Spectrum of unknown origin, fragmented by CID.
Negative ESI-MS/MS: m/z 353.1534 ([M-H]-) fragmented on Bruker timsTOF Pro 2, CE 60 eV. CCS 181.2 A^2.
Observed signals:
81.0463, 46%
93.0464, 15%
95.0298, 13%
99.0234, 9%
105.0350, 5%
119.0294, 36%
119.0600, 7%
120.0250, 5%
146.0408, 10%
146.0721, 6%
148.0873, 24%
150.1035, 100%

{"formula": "C18H19FN6O", "smiles": "c1cn[nH]c1C1CCCN(C(=O)c2cn(Cc3cccc(F)c3)nn2)C1"}
